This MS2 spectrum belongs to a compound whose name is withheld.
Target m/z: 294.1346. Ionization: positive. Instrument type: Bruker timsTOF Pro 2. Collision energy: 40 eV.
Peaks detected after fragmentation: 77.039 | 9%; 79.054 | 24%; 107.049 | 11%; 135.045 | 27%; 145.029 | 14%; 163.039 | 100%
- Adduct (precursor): [M+H]+
- What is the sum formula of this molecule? C15H19NO5
- Structural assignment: N(CC1(CO)CCOC1)C(=O)c1cccc(C(=O)O)c1C
